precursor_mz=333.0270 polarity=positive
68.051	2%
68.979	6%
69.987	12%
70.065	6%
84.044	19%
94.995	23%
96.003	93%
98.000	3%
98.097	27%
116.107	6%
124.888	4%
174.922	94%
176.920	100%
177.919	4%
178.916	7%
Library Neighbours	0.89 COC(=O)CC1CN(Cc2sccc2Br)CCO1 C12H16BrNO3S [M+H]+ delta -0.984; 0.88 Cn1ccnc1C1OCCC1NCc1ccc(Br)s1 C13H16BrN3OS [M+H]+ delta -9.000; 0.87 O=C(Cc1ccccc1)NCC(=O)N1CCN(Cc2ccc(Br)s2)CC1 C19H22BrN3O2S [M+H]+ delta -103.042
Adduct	[M+H]+
Neutral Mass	332.0194
Formula	C12H17BrN2O2S
Smiles	CC1CN(C(=O)NCc2cc(Br)cs2)CC(C)O1
Instrument	Bruker timsTOF Pro 2
Collision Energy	60 eV
Ccs	170.6
